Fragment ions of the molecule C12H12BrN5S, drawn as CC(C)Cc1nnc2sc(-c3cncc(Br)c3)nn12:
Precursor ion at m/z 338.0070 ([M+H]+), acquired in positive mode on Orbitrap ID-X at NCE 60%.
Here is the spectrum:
| m/z | rel. int. | ion |
|---|---|---|
| 42.0336 | 67 |  |
| 57.0695 | 248 | C4H9+ |
| 84.0804 | 538 |  |
| 117.0318 | 35 |  |
| 120.9978 | 31 |  |
| 155.9439 | 92 | C5H3BrN+ |
| 173.9549 | 78 |  |
| 182.9552 | 31 |  |
| 195.9505 | 48 |  |
| 196.9582 | 391 |  |
| 199.9163 | 999 |  |
| 217.0418 | 42 | C9H7N5S+ |
| 338.0075 | 37 | C12H13BrN5S+ |
